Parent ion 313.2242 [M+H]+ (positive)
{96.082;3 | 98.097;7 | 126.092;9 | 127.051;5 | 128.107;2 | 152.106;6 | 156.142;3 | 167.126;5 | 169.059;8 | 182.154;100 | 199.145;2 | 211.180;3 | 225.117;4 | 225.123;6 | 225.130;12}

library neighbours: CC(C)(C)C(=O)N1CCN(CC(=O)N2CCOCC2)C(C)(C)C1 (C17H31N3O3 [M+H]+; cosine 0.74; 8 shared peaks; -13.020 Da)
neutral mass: 312.2161
formula: C15H28N4O3
fragments: 182.154 C11H20NO+, 126.092 C7H12NO+, 98.097 C6H12N+
smiles: CC(C)(C)C(=O)N1CCN(CCC(=O)NC(N)=O)C(C)(C)C1
instrument: Bruker timsTOF Pro 2
collision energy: 40 eV
ccs: 178.1
